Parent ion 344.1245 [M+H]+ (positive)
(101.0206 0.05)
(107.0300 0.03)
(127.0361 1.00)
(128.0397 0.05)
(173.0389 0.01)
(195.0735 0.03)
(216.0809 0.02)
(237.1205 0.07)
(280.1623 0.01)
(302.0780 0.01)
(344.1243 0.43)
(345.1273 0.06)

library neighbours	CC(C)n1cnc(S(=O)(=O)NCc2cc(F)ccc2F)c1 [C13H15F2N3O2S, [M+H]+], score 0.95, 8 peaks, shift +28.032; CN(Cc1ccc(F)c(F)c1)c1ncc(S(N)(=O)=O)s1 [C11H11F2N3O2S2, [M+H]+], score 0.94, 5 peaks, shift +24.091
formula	C15H19F2N3O2S
smiles	CCN(Cc1ccc(F)c(F)c1)S(=O)(=O)c1cn(C(C)C)cn1
name	N-[(3,4-difluorophenyl)methyl]-N-ethyl-1-(propan-2-yl)-1H-imidazole-4-sulfonamide
instrument	Bruker timsTOF Pro 2
collision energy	20/40/60 eV combined
ccs	170.3
